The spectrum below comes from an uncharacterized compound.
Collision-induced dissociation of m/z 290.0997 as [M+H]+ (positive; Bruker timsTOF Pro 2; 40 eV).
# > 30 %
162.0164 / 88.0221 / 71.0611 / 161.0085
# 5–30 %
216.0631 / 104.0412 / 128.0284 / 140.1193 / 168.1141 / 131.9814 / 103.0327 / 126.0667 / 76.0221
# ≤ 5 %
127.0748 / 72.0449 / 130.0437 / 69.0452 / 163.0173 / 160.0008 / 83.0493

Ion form [M+H]+; neutral M computed as 290.0997 - 1.0073 = 289.0924.
Candidate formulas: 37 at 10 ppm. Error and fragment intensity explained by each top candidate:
C11H19N3O2S2 +1.9 ppm, 99%
C9H21FNO4PS +3.9 ppm, 71%
C10H15N3O7 +4.9 ppm, 67%
C8H17F2N3O4S +5.7 ppm, 91%
C11H16FN3O3S +9.6 ppm, 97%
Tie-break: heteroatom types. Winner C11H19N3O2S2 (+1.9 ppm, RDBE 4); runner-up C11H16FN3O3S needs more element kinds.
Candidate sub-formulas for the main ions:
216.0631 C8H14N3S2+, loss of C3H6O2 (methyl acetate or propionic acid)
162.0164 C4H8N3S2+, loss of C7H12O2
130.0437 C4H8N3S+, loss of C7H12O2S
128.0284 C4H6N3S+, loss of C7H14O2S
127.0748 C7H11O2+, loss of C4H9N3S2
Give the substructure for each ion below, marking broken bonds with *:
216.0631 *C(CCC)Sc1nnc(N(C)C)s1
162.0164 *Sc1nnc(N(C)C)s1
130.0437 *c1nnc(N(C)C)s1
128.0284 *c1nnc(N(C)C)s1
Identified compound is ethyl 2-{[5-(dimethylamino)-1,3,4-thiadiazol-2-yl]sulfanyl}pentanoate; C11H19N3O2S2; s1c(SC(CCC)C(=O)OCC)nnc1N(C)C
